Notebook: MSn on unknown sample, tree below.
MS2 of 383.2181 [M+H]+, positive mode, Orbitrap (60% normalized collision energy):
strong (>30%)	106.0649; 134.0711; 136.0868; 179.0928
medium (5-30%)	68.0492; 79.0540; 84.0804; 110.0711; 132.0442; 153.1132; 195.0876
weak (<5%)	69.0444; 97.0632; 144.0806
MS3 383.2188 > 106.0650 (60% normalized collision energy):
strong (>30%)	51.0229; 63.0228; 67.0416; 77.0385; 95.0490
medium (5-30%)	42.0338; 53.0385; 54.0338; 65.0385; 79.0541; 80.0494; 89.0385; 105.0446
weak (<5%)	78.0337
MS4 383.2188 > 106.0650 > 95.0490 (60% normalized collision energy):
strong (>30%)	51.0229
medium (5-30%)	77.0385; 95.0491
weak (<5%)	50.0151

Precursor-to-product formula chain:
C20H27N6O2+ -(C13H19N5O2)-> C7H8N+
What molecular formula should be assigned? C20H26N6O2. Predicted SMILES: Cc1nnc2n1CC(NC(=O)Nc1cccc(CN3CCCCC3=O)c1)CC2.
